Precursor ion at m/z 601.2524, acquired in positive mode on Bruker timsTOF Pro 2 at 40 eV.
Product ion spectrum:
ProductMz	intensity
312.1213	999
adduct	[2M+Na]+
formula	C16H19NO4
precursor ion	C32H38N2NaO8+
